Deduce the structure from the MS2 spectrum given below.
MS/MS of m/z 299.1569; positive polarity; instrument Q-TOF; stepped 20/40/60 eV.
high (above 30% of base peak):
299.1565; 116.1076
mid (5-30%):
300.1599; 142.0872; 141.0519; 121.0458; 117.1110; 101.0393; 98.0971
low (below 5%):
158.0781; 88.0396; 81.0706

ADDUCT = [M+H]+
FORMULA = C15H20F2N2O2
SMILES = O=C(NCCc1cc(F)ccc1F)N1CCCC(CO)C1
NAME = N-[2-(2,5-difluorophenyl)ethyl]-3-(hydroxymethyl)piperidine-1-carboxamide
